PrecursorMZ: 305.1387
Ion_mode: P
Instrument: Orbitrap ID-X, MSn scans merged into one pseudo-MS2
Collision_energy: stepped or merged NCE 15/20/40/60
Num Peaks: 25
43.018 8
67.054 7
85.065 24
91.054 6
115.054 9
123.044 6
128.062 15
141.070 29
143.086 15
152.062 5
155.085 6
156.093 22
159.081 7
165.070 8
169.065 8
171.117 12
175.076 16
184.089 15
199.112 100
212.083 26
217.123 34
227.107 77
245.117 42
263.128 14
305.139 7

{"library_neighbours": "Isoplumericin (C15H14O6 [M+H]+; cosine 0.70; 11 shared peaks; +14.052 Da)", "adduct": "[M+H]+", "candidate_formulas": "C17H20O5 (+1.2 ppm), C12H23F3O3S (-1.9 ppm), C14H21FO6 (-2.6 ppm), C18H16N4O (-3.2 ppm), C10H18ClFN8 (-4.2 ppm); 19 CHNOPSFCl formulas within 5 ppm", "formula": "C17H20O5", "neutral_losses": "C2H4O2 (acetic acid) to 245.117", "class": "Naphthofurans", "smiles": "CC(=O)OC1c2c(C)coc2C(=O)C23OC2CCC(C)C13C", "name": "1,10-Epoxydecompositin", "main_genus": "Euryops"}
